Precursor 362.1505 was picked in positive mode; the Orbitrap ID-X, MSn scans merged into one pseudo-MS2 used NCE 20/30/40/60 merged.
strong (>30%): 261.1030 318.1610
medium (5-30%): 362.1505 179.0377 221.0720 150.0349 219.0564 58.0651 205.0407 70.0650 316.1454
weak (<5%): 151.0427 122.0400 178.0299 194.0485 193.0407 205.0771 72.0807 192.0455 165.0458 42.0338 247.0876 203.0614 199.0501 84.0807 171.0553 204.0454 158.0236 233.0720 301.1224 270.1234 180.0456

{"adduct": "[M+H]+", "candidate_formulas": "C15H25Cl2N5O (-1.1 ppm), C12H21FN7O3P (+1.3 ppm), C18H20FN3O4 (-1.6 ppm), C11H17F2N9O3 (+2.7 ppm), C12H24N7O2PS (-4.9 ppm); 40 CHNOPSFCl formulas within 5 ppm", "formula": "C18H20FN3O4", "precursor_ion": "C18H21FN3O4+", "fragments": "318.1610 C17H21FN3O2+; 261.1030 C14H14FN2O2+; 221.0720 C11H10FN2O2+; 219.0564 C11H8FN2O2+; 179.0377 C9H6FNO2+", "neutral_losses": "CO2 (carbon dioxide) to 318.1610", "rdbe": "10", "smiles": "CC1COc2c(N3CCN(C)CC3)c(F)cc3c(=O)c(C(=O)O)cn1c23", "name": "Levofloxacin"}
